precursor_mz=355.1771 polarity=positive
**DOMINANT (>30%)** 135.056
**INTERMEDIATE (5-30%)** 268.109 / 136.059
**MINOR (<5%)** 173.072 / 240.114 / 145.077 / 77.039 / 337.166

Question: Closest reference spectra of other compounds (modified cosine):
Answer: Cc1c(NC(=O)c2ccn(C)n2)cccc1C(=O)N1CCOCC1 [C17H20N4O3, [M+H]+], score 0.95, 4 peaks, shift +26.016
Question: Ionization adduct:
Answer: [M+H]+
Question: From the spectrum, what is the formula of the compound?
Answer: C19H22N4O3
Question: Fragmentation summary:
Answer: 268.109 C15H14N3O2+, 135.056 C7H7N2O+
Question: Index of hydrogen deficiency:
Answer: 11
Question: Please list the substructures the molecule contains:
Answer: amide, benzene ring, morpholine, pyrazole
Question: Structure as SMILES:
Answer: Cc1ccc(NC(=O)c2cc3n(n2)CCC3)cc1C(=O)N1CCOCC1
Question: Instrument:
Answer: Bruker timsTOF Pro 2
Question: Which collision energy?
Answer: 40 eV
Question: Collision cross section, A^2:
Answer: 192.6
